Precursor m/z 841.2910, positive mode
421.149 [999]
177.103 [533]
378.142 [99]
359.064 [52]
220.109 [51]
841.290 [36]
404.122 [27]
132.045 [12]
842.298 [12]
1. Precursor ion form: [2M+H]+
2. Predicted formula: C20H19F3N4O3
3. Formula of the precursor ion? C40H39F6N8O6+
4. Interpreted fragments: 421.149 C20H20F3N4O3+
5. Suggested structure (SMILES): CN(C)C(=O)Nc1cccc(CNC(=O)c2cc3c(OC(F)(F)F)cccc3[nH]2)c1
6. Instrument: Bruker timsTOF Pro 2
7. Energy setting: stepped 20/40/60 eV
8. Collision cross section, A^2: 262.1
